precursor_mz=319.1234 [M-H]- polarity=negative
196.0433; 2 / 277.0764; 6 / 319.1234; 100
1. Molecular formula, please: C15H20N4O2S
2. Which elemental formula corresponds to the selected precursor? C15H19N4O2S-
3. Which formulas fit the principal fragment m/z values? 277.0764 C12H13N4O2S-
4. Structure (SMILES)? O=S(=O)(NCc1ncnn1C(C)C)c1ccc2c(c1)CCC2
5. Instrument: Orbitrap ID-X
6. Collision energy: NCE 20
